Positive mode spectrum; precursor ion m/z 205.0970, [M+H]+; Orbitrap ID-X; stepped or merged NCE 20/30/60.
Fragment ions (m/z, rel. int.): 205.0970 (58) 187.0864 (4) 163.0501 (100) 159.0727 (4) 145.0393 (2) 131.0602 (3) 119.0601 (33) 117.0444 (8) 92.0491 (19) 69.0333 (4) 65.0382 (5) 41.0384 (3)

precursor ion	C11H13N2O2+
formula	C11H12N2O2
rdbe	7
smiles	CC(C)n1cnc2cc(C(=O)O)ccc21
